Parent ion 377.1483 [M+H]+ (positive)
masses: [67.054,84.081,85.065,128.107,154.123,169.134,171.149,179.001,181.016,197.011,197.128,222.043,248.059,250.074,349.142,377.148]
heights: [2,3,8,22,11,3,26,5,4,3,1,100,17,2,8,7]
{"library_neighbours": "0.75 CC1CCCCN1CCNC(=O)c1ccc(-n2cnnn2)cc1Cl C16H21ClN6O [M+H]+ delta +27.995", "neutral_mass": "376.1415", "formula": "C17H21ClN6O2", "precursor_ion": "C17H22ClN6O2+", "fragments": "171.149 C9H19N2O+; 169.134 C9H17N2O+; 154.123 C9H16NO+; 128.107 C7H14NO+; 85.065 C5H9O+", "smiles": "O=C(c1cc(Cl)ccc1-n1cnnn1)N1CCN(CC2CCCO2)CC1", "name": "1-[5-chloro-2-(1H-1,2,3,4-tetrazol-1-yl)benzoyl]-4-[(oxolan-2-yl)methyl]piperazine", "instrument": "Orbitrap ID-X", "collision_energy": "NCE 20%"}
